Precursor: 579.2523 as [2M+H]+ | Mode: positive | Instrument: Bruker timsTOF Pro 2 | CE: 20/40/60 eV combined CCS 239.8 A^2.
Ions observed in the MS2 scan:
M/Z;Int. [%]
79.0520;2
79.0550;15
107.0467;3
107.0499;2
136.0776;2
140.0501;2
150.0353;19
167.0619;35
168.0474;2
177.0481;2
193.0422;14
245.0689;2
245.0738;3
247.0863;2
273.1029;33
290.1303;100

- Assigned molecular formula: C15H16FN3O2
- What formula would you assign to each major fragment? 290.1303 C15H17FN3O2+; 273.1029 C15H14FN2O2+; 167.0619 C8H8FN2O+; 150.0353 C8H5FNO+
- Structure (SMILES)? C1(N)CC(C(=O)NCc2noc3ccc(F)cc23)C2CC12
